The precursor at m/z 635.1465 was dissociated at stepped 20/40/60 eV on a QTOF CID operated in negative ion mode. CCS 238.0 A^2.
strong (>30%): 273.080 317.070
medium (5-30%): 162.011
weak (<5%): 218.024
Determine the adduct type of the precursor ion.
[2M-H]-
Which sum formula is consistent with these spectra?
C16H15ClN2O3
Write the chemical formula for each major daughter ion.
317.070 C16H14ClN2O3-, 273.080 C15H14ClN2O-, 162.011 C9H5ClN-
Resolved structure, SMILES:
O=C(O)C1CCCN(C(=O)c2ccc3ccc(Cl)cc3n2)C1
